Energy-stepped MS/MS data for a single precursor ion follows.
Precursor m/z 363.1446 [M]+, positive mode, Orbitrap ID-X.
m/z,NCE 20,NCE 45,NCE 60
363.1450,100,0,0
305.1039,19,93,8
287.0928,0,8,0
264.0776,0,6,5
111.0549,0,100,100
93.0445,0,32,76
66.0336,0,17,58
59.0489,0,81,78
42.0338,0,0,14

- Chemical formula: C20H19N4O3+
- Assign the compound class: Benzenoids > Naphthalenes
- Canonical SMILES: C(c1cnccn1)[n+]1c2c(n(CCOC)c1C)C(=O)c1ccccc1C2=O
- Identify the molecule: Sepantronium
